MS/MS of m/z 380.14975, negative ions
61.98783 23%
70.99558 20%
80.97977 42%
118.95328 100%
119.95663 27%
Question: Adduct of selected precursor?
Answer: [M+Cl]-
Question: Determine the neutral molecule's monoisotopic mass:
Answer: 345.1801
Question: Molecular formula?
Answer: C17H23N5O3
Question: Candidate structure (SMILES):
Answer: CCCOc1nccnc1N1CCC(NC(=O)NCc2ccco2)C1
Question: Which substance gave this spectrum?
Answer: 1-[(FURAN-2-YL)METHYL]-3-[1-(3-PROPOXYPYRAZIN-2-YL)PYRROLIDIN-3-YL]UREA
Question: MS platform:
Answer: Orbitrap ID-X
Question: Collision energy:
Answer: 60% (normalized)
